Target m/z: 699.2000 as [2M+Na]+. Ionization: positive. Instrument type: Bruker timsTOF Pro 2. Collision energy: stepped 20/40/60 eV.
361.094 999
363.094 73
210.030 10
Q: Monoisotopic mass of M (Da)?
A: 338.1049
Q: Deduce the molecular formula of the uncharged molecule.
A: C14H18N4O4S
Q: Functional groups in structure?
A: amide, methoxy, sulfonamide, benzene ring, imidazole
Q: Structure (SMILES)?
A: COc1cccc(NC(=O)CNS(=O)(=O)c2cn(C)c(C)n2)c1
